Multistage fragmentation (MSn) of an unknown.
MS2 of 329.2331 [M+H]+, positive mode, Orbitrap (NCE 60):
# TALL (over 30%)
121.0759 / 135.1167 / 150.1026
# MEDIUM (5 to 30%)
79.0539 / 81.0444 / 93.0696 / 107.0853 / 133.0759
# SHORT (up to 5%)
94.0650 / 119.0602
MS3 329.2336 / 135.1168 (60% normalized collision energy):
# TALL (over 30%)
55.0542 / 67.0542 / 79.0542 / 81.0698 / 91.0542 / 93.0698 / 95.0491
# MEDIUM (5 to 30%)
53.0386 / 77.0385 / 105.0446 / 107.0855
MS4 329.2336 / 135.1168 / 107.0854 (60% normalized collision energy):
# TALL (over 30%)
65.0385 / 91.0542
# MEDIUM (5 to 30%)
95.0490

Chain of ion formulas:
C19H29N4O+, minus C9H14N4O gives C10H15+, minus C2H4 gives C8H11+
{"formula": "C19H28N4O", "smiles": "C1(c2ccn[nH]2)CCCN1CC(=O)NC1C2CC3CC(C2)CC1C3"}
